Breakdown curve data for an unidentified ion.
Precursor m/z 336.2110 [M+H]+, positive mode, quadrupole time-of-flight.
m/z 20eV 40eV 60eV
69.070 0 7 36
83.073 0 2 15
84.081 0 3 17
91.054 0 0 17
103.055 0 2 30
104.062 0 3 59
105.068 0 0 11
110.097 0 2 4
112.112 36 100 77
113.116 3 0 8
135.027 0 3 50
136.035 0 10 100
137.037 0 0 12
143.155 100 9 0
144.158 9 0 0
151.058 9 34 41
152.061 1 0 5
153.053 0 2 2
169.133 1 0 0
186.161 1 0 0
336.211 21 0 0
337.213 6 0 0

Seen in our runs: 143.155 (C8H19N2+) tops the low-energy scan, 136.035 (C8H8S+) tops the high-energy scan.
Main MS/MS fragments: 151.058 C9H11S+; 143.155 C8H19N2+; 136.035 C8H8S+; 135.027 C8H7S+; 112.112 C7H14N+; 104.062 C8H8+; 103.055 C8H7+; 91.054 C7H7+
Write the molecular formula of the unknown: C18H29N3OS
Give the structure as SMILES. CSc1ccc(C(C)NC(=O)N(C)C2CCN(C)CC2C)cc1
